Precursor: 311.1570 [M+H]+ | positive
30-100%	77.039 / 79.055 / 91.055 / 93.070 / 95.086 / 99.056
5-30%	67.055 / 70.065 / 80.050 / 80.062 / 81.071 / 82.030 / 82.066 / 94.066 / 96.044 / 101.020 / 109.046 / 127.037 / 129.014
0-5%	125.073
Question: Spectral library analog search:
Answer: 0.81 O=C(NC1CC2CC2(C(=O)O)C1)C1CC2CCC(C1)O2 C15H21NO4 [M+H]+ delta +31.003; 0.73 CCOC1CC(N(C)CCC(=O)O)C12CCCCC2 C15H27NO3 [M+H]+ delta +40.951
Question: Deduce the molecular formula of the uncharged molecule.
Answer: C16H20F2N2O2
Question: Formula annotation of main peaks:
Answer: 99.056 C4H7N2O+, 95.086 C7H11+, 91.055 C7H7+
Question: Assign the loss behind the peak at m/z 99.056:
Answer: C12H14F2O
Question: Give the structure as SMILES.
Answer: O=C(NCCOc1ccc(F)cc1F)N1CC(CC2CC2)C1
Question: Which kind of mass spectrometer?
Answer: Bruker timsTOF Pro 2
Question: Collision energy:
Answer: 60 eV
Question: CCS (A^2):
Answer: 175.8
